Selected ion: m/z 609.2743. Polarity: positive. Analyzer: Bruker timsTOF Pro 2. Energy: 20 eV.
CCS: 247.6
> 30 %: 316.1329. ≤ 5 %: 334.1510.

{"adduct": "[2M+Na]+", "formula": "C16H20FNO3"}
